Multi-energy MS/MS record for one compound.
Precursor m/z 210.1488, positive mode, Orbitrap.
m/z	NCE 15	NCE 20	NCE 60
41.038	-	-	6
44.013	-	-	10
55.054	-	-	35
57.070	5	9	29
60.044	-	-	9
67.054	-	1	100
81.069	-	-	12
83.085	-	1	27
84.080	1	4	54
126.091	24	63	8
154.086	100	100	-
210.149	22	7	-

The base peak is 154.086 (C8H12NO2+) when the collision energy is low and 67.054 (C5H7+) when it is high.
So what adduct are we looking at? [M+H-H2O]+. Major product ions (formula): 154.086 C8H12NO2+, 126.091 C7H12NO+, 84.080 C5H10N+, 83.085 C6H11+, 81.069 C6H9+, 67.054 C5H7+, 57.070 C4H9+, 55.054 C4H7+. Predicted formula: C12H21NO3. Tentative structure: CC(C)(C)NC(=O)CC1(C(=O)O)CCCC1. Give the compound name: 1-[(tert-butylcarbamoyl)methyl]cyclopentane-1-carboxylic acid.
